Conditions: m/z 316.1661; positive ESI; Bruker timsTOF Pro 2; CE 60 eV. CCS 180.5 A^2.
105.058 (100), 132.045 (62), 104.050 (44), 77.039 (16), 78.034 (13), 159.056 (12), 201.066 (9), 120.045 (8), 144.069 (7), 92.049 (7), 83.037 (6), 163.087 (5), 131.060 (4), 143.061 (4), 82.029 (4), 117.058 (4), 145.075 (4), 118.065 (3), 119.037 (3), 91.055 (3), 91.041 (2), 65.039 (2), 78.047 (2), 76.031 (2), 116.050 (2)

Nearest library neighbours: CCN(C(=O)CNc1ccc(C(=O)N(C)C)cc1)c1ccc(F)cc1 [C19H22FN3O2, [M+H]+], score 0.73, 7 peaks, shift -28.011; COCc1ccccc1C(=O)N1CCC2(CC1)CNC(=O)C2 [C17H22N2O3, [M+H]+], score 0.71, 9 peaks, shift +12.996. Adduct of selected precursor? [M+H]+. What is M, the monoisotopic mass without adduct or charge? 315.1583. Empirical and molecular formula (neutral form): C17H21N3O3. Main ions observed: 132.045 C8H6NO+, 105.058 C7H7N+, 104.050 C7H6N+. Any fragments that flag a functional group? 77.039 = phenyl. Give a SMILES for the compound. c1cc(NCc2ccon2)ccc1C(=O)N(C)C1CCOCC1.
